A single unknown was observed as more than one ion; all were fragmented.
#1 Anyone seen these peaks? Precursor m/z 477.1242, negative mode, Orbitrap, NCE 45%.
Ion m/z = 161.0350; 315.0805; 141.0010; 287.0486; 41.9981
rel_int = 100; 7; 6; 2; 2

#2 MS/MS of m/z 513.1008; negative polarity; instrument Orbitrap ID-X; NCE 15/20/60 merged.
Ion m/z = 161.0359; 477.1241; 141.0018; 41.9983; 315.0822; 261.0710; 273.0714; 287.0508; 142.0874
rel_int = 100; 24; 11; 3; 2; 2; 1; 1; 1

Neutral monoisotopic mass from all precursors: 478.1315 from 477.1242 as [M-H]-, 478.1314 from 513.1008 as [M+Cl]-.
- Formula: C24H22N4O5S
- Main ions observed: from the [M-H]- precursor, 315.0805 C16H15N2O3S-, 141.0010 C6H5O2S-
- Predicted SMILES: c12ccccc1n(CCC(=O)Nc1ccc(C)c(NS(=O)(=O)c3ccccc3)c1)c(=O)[nH]c2=O
